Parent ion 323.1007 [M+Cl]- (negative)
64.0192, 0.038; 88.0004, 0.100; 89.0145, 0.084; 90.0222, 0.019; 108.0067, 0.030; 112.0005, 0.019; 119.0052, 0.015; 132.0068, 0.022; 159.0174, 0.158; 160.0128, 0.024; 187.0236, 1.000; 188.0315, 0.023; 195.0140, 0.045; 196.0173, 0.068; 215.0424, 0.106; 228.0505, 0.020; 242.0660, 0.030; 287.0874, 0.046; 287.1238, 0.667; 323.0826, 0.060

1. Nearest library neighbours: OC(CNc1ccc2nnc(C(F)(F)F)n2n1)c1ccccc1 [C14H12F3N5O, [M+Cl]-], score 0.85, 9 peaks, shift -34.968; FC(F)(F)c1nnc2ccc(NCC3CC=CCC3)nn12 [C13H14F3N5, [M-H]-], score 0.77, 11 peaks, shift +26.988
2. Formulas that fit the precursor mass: C11H15F3N6 (+0.9 ppm), C12H20N2O6 (-2.9 ppm), C11H23F2O4P (+3.8 ppm); 15 CHNOPSFCl formulas within 5 ppm
3. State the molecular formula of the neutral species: C11H15F3N6
4. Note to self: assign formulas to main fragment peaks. 287.1238 C11H14F3N6-; 242.0660 C9H7F3N5-; 215.0424 C7H4F3N5-; 187.0236 C6H2F3N4-
5. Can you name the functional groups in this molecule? tertiary amine, trifluoromethyl
6. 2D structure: CCN(C)CCNc1ccc2nnc(C(F)(F)F)n2n1
7. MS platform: Orbitrap ID-X, MSn scans merged into one pseudo-MS2
8. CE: NCE 15/20/40/60 merged
